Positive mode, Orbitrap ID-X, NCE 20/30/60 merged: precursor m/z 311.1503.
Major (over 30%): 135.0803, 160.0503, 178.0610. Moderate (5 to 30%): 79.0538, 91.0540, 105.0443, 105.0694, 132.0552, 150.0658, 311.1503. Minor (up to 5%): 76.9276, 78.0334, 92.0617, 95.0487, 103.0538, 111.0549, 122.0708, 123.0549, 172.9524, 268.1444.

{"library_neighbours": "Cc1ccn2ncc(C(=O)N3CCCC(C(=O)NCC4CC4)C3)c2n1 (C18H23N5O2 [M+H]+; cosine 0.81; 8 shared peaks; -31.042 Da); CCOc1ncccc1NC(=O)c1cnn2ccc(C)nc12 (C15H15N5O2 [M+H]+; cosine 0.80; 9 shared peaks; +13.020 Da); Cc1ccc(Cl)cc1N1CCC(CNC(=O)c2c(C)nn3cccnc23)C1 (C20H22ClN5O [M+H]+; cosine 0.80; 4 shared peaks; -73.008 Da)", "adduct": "[M+H]+", "formula": "C17H18N4O2", "rdbe": "11", "groups": "amide; methoxy; benzene ring; pyrazole; pyrimidine", "smiles": "COc1cc(C)cc(CNC(=O)c2cnn3ccc(C)nc23)c1"}
